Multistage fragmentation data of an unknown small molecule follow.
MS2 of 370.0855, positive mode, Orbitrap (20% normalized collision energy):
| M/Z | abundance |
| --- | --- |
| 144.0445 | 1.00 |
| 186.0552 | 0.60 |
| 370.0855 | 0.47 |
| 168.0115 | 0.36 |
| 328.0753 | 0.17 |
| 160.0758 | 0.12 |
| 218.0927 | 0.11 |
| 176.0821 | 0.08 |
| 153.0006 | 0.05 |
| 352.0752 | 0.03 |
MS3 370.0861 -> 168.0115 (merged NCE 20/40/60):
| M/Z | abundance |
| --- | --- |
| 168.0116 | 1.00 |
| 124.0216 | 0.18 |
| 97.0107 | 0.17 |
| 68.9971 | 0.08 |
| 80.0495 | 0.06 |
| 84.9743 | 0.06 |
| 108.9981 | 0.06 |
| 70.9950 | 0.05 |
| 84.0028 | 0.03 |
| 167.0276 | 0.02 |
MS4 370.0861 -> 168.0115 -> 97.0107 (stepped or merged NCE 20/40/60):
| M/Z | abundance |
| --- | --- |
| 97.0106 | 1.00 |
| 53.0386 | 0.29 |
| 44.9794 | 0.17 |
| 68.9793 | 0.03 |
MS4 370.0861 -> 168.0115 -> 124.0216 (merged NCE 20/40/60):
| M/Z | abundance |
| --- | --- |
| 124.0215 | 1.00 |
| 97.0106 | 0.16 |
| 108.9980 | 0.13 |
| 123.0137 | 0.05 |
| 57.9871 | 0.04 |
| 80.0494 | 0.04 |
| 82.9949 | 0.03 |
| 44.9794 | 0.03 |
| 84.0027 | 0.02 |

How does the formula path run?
C18H16N3O4S+ -(C11H10N2O2)-> C7H6NO2S+ -(CO2)-> C6H6NS+
So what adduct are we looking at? [M+H]+
Formula: C18H15N3O4S
Common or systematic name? 5-{N-[(5-methyl-3-phenyl-4-isoxazolyl)carbonyl]ethanehydrazonoyl}-2-thiophenecarboxylic acid
Give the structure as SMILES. OC(=O)c1ccc(C(C)=NNC(=O)c2c(-c3ccccc3)noc2C)s1
